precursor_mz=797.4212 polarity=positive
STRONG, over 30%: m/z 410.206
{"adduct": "[2M+Na]+", "formula": "C21H29N3O4", "rdbe": "9", "instrument": "Bruker timsTOF Pro 2", "collision_energy": "20/40/60 eV combined", "ccs": "281.5"}
